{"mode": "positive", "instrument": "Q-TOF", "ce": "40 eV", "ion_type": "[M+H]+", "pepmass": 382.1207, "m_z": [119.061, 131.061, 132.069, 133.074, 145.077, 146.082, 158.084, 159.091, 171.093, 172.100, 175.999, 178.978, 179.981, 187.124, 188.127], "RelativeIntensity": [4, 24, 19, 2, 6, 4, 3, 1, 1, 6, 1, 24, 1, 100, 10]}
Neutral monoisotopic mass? 381.1123. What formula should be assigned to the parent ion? C18H19F3N3OS+. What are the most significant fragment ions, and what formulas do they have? 178.978 C6H2F3OS+; 132.069 C8H8N2+; 119.061 C7H7N2+. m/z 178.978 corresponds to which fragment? C6H2F3OS+. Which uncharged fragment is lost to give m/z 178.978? C12H17N3. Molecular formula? C18H18F3N3OS. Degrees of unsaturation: 10. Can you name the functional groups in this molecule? amide; benzene ring; thiophene; imidazole; trifluoromethyl. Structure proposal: CCC(C)C(NC(=O)c1cscc1C(F)(F)F)c1nc2ccccc2[nH]1.
